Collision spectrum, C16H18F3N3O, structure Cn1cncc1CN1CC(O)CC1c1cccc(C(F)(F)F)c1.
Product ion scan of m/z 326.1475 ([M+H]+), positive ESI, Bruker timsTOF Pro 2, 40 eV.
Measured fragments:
**LARGE [over 30%]** 83.0607	159.0420	199.0733
**MEDIUM [5 to 30%]** 226.0842	244.0951	177.0511	179.0663	95.0606	326.1483	197.0580	214.0850	209.0582	173.0577
**SMALL [up to 5%]** 72.0446	130.0772	206.0780	129.0703	153.0512	133.0450	97.0760
